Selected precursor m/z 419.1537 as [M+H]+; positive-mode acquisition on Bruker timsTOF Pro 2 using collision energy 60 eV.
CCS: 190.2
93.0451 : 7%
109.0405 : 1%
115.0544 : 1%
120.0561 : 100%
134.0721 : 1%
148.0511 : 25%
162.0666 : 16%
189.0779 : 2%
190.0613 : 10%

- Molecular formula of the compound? C20H20F2N4O4
- Connectivity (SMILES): Cc1oc(-c2cnn(C)c2)nc1C(=O)N1CCOC(c2cccc(OC(F)F)c2)C1
